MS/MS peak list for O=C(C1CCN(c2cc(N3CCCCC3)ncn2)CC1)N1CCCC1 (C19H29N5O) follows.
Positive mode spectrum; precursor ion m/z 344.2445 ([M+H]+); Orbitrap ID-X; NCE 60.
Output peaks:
# 30-100%
191.1291 [C10H15N4+] 245.1763 [C14H21N4+]
# 5-30%
72.0806 [C4H10N+] 106.0650 [C7H8N+] 134.0599 [C8H8NO+] 166.1227 [C10H16NO+] 179.1291 [C9H15N4+] 217.1450 [C12H17N4+] 243.1606 [C14H19N4+] 273.1715 [C15H21N4O+]
# 0-5%
98.0598 [C5H8NO+] 124.0753 [C7H10NO+] 163.1104 [C9H13N3+] 189.1134 [C10H13N4+] 244.1683 255.1607 [C15H19N4+]
